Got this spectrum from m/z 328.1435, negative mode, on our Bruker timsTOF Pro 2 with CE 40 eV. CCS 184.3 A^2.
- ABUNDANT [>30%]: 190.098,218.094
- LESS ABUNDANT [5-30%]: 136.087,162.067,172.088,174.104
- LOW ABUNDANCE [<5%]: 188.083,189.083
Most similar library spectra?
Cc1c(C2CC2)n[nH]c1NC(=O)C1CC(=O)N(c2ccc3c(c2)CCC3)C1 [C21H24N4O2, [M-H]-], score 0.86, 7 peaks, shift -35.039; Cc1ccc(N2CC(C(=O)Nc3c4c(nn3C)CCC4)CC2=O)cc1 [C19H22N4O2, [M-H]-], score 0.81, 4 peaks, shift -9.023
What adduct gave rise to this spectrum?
[M+Cl]-
How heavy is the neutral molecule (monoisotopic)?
293.1739
Which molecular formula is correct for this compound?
C15H23N3O3
Count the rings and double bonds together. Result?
6
Suggested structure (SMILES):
CC1CC1c1cc(NC(=O)CCC(=O)OC(C)(C)C)[nH]n1
